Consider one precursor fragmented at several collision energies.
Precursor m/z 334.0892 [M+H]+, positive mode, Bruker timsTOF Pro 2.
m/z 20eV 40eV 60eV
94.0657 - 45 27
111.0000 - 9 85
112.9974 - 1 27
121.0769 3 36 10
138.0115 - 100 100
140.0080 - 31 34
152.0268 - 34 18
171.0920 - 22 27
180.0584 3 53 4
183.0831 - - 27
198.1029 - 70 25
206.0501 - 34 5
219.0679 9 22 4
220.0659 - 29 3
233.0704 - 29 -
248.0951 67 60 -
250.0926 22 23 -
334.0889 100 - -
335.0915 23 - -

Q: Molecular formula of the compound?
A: C15H16ClN5S
Q: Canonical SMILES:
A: c1(C(C)C)c(NCc2nncs2)cnn1-c1ccccc1Cl
